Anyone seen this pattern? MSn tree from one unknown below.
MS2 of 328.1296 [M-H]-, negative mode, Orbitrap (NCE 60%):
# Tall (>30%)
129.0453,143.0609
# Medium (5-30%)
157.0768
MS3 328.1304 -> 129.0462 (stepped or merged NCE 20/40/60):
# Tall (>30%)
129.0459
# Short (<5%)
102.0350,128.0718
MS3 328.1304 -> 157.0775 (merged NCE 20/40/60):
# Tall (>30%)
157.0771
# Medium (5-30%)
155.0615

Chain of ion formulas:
C17H18N3O4- -(C9H13NO4)-> C8H5N2-
- Neutral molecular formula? C17H19N3O4
- Resolved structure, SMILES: O=C(O)CCN(C(=O)c1nccc2cccnc12)C1CCOCC1
